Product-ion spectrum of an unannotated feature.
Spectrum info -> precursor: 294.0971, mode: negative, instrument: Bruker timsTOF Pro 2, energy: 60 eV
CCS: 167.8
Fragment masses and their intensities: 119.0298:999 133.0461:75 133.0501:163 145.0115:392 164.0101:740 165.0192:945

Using [M-H]-, the arithmetic 294.0971 + 1.0073 gives 295.1044 Da for M.
For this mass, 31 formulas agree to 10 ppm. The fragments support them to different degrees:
C15H18FNO2S +0.5 ppm, 100%
C8H15F2N7OS +5.7 ppm, 100%
C11H14FN7S +9.6 ppm, 100%
Explained-intensity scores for C15H18FNO2S and C11H14FN7S are indistinguishable; the molecular formula is C15H18FNO2S (+0.5 ppm, RDBE 7).
Interpretation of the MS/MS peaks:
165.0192 C9H6FS-, loss of C6H11NO2
164.0101 C9H5FS-, loss of C6H12NO2
145.0115 C9H5S-, loss of C6H12FNO2
Annotated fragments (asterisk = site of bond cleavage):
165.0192 *c1sc2cccc(F)c2c1C
164.0101 *c1sc2cccc(F)c2c1C
145.0115 *c1sc2cccc(*)c2c1C
Compound: Cc1c(C(=O)NC(C)(C)CCO)sc2cccc(F)c12; Formula: C15H18FNO2S
